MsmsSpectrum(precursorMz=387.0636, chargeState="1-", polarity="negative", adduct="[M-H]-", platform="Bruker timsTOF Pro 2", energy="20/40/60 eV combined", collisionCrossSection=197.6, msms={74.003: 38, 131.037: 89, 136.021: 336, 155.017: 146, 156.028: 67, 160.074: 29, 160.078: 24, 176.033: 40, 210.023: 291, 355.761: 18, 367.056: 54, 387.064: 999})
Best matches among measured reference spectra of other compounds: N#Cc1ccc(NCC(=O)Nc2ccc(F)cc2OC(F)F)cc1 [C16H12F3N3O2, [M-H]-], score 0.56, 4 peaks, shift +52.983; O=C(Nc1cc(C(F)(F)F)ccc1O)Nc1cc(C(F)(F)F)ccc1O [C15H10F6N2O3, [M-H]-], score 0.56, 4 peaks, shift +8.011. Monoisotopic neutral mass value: 388.0705. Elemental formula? C16H15F3N2O4S. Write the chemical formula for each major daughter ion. 210.023 C9H8NO3S-; 155.017 C7H7O2S-; 131.037 C8H5NO-. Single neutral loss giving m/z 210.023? C7H6F3NO. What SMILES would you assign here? CS(=O)(=O)c1ccc(CNC(=O)c2cccc(OCC(F)(F)F)n2)cc1.
